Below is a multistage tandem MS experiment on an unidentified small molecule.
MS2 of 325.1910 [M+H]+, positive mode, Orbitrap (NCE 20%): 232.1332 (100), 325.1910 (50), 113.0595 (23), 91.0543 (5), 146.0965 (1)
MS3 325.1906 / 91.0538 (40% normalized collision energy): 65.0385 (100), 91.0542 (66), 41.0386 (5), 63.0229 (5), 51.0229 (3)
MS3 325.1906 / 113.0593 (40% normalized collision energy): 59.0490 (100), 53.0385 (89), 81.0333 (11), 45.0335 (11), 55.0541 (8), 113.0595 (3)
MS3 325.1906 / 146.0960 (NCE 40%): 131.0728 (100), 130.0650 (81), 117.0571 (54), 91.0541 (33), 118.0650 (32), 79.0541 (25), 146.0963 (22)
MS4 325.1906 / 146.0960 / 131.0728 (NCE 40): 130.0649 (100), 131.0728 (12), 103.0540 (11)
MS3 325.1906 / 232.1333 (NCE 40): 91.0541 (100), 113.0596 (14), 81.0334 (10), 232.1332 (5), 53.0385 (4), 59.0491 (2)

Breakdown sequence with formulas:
C20H25N2O2+, minus C13H18N2O2 gives C7H7+
C20H25N2O2+, minus C14H16N2 gives C6H9O2+
C20H25N2O2+, minus C10H13NO2 gives C10H12N+, minus CH3 gives C9H9N+
C20H25N2O2+, minus C6H7N gives C14H18NO2+
FORMULA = C20H24N2O2
SMILES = COC(=O)C1(Nc2ccccc2)CCN(Cc2ccccc2)CC1
